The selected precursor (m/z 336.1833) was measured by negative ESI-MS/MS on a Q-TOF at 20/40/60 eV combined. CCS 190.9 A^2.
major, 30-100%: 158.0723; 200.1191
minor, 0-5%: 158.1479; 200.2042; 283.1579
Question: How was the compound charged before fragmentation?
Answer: [M-H]-
Question: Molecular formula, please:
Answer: C19H23N5O
Question: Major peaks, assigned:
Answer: 200.1191 C12H14N3-, 158.0723 C9H8N3-
Question: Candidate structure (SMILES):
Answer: CC(C)n1nc(-c2ccccc2)cc1NC(=O)N(CCC#N)C1CC1
